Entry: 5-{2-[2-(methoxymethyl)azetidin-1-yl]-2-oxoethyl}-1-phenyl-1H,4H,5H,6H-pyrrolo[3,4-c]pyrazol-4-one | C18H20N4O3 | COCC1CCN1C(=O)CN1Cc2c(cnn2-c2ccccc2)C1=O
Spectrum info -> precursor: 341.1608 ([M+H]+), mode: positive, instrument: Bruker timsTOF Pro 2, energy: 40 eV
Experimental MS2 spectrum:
m/e: 130.0660,157.0770,183.0559,185.0718,212.0826
Abund: 8,17,26,31,100
